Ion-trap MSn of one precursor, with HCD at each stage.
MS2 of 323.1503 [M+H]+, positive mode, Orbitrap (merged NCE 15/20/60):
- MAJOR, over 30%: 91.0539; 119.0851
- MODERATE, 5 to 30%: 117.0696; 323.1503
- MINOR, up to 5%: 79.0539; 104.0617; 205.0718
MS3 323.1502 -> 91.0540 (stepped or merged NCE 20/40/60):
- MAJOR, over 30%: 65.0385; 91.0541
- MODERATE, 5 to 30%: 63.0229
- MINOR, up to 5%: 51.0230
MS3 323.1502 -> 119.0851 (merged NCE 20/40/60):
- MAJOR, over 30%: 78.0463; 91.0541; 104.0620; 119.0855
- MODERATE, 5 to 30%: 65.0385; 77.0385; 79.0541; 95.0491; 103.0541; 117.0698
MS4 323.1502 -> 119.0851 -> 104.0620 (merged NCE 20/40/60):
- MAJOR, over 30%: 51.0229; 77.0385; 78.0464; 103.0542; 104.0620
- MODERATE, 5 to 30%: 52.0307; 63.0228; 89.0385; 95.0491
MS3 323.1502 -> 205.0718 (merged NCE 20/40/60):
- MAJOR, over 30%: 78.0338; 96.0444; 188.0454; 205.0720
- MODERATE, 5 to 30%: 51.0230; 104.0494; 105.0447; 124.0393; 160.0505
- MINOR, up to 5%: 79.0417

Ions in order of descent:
C18H19N4O2+ -(C11H12N4O2)-> C7H7+
C18H19N4O2+ -(C9H8N4O2)-> C9H11+ -(CH3)-> C8H8+
C18H19N4O2+ -(C9H10)-> C9H9N4O2+
{"formula": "C18H18N4O2", "smiles": "CCc1ccc(CNC(=O)Cc2nnc(-c3ccccn3)o2)cc1", "name": "N-[(4-ETHYLPHENYL)METHYL]-2-[5-(PYRIDIN-2-YL)-1,3,4-OXADIAZOL-2-YL]ACETAMIDE"}
